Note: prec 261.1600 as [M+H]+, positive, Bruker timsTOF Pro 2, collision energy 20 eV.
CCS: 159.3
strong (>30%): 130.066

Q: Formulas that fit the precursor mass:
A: C15H20N2O2 (+0.9 ppm), C14H25ClO2 (-6.1 ppm), C8H17FN8O (+6.9 ppm); 8 CHNOPSFCl formulas within 10 ppm
Q: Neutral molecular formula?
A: C15H20N2O2
Q: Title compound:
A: (2S)-2-hydroxy-N-[(1H-indol-4-yl)methyl]-N,3-dimethylbutanamide
Q: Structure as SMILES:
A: CC(C)C(O)C(=O)N(C)Cc1cccc2[nH]ccc12
